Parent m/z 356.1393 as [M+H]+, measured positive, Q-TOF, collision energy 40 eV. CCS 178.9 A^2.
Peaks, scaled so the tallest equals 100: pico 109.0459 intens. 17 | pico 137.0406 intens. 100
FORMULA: C17H17F4N3O
SMILES: Cc1cc(C(=O)N2CCCC(c3ncc(C(F)(F)F)[nH]3)C2)ccc1F
